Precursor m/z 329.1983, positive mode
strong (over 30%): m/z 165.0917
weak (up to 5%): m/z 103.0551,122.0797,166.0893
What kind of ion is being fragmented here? [M+H]+
MONOISOTOPIC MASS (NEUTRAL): 328.1899
From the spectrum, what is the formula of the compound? C18H24N4O2
Compound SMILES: COc1cc(C)c(CN2CCN(c3cnccn3)CC2)cc1OC
What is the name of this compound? 2-{4-[(4,5-dimethoxy-2-methylphenyl)methyl]piperazin-1-yl}pyrazine
Instrument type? Bruker timsTOF Pro 2
CE: 20 eV
Collision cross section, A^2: 265.0
